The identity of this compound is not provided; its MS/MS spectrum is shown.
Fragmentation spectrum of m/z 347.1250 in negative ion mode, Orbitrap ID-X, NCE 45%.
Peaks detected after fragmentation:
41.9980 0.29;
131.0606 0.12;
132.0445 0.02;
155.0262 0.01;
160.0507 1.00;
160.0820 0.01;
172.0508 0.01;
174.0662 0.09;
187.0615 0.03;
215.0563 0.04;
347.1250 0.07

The [M-H]- assignment implies a neutral mass of 347.1250 + 1.0073 = 348.1323 Da.
Searched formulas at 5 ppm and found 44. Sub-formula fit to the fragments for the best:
C13H16F4N6O +0.3 ppm, 96%
C10H20N8O4S -1.6 ppm, 95%
C11H21N6O5P +3.4 ppm, 94%
C18H16N6O2 -3.4 ppm, 99%
C10H18ClFN10O -4.3 ppm, 97%
Note: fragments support C18H16N6O2 best. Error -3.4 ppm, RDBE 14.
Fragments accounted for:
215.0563 C10H7N4O2-, loss of C8H8N2
187.0615 C9H7N4O-, loss of C9H8N2O
174.0662 C9H8N3O-, loss of C9H7N3O
160.0507 C8H6N3O-, loss of C10H9N3O
131.0606 C8H7N2-, loss of C10H8N4O2
41.9980 CNO-, loss of C17H15N5O; cyanate
Fragmentation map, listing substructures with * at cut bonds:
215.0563 *C(=O)N1CCc2nc3cc[nH]n3c(=O)c2C1
187.0615 *N1CCc2nc3cc[nH]n3c(=O)c2C1
131.0606 *c1nn(C)c2ccccc12
Taken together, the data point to 7-[(1-methyl-1H-indazol-3-yl)carbonyl]-5,6,7,8-tetrahydropyrazolo[1,5-a]pyrido[4,3-d]pyrimidin-9(1H)-one (C18H16N6O2; Cn1nc(C(=O)N2CCc3nc4cc[nH]n4c(=O)c3C2)c2ccccc21).
